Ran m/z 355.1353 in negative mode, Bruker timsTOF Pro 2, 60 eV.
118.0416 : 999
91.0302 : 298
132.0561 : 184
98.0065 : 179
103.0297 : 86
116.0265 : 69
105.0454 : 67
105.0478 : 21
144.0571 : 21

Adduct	[M-H]-
Formula	C17H20N6OS
Fragments	132.0561 C7H6N3-; 118.0416 C6H4N3-; 103.0297 C6H3N2-; 98.0065 C4H4NS-; 91.0302 C5H3N2-
Smiles	Cc1csc(C(C)NC(=O)N2CCN(c3ccc(C#N)cn3)CC2)n1
